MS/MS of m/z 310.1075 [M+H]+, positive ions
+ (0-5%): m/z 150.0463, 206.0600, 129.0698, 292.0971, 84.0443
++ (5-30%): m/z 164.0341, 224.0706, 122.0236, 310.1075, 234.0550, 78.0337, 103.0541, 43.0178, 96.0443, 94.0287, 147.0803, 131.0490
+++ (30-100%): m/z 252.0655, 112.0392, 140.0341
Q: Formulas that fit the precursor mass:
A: C18H15NO4 (+0.4 ppm), C12H21Cl2N3O2 (-2.8 ppm), C15H16FNO5 (-3.3 ppm), C13H24ClNOS2 (+4.7 ppm), C6H18F3N7S2 (-4.8 ppm); 23 CHNOPSFCl formulas within 5 ppm
Q: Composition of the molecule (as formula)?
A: C18H15NO4
Q: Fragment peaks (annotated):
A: 252.0655 C15H10NO3+; 234.0550 C15H8NO2+; 224.0706 C14H10NO2+; 164.0341 C8H6NO3+; 147.0803 C10H11O+; 131.0490 C9H7O+; 103.0541 C8H7+; 43.0178 C2H3O+
Q: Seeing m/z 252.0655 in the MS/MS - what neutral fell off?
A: C3H6O
Q: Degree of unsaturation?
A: 12
Q: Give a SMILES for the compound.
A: CC(=O)CC(c1ccccc1)c1c(O)c2ncccc2oc1=O
Q: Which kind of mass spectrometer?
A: Orbitrap ID-X, MSn scans merged into one pseudo-MS2
Q: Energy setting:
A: merged NCE 15/20/40/60
